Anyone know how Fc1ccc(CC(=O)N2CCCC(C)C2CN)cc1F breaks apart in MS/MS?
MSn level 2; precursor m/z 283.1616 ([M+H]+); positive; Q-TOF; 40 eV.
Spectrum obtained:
strong (>30%): 95.0859 112.1125 127.0360 266.1354
medium (5-30%): 83.0859 93.0701
weak (<5%): 84.0812 97.0885 98.0970 172.0580
Ion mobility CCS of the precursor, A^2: 167.8
